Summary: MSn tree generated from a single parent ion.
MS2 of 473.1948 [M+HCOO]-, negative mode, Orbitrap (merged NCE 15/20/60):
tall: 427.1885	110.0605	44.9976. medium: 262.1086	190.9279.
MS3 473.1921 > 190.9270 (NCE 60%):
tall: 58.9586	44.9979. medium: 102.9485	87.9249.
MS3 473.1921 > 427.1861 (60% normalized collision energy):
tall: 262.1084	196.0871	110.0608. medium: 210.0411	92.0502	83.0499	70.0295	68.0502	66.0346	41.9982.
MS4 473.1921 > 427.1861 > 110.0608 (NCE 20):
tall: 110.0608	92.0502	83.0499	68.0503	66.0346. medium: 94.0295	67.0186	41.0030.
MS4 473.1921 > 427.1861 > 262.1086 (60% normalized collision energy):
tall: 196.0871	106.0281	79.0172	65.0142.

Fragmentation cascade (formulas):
C25H25N6O4- -(CH2O2)-> C24H23N6O2- -(C18H15N5O)-> C6H8NO-
C25H25N6O4- -(CH2O2)-> C24H23N6O2- -(C9H11NO2)-> C15H12N5-
formula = C24H24N6O2
smiles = Cc1ccc(CNC(=O)CCc2nnc3c4cc(-c5ccc(C)c(C)c5)nn4ccn23)o1
